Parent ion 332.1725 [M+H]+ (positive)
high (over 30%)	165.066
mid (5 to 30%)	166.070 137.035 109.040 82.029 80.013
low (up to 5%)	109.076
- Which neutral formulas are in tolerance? C13H22FN5O4 (-1.1 ppm), C16H21N5O3 (+2.4 ppm), C14H18FN9 (-5.1 ppm), C9H26FN7OS2 (+8.4 ppm); 36 CHNOPSFCl formulas within 10 ppm
- What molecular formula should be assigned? C16H21N5O3
- Elemental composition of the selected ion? C16H22N5O3+
- Groups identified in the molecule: amide, pyrazole
- Structure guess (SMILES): Cc1c(C(=O)NC2CCCC2Oc2cn[nH]c2)nn2c1OCCC2
- Compound: 3-methyl-N-[(1S,2R)-2-(1H-pyrazol-4-yloxy)cyclopentyl]-5H,6H,7H-pyrazolo[3,2-b][1,3]oxazine-2-carboxamide
- Instrument: Bruker timsTOF Pro 2
- Collision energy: 60 eV
- CCS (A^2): 181.0
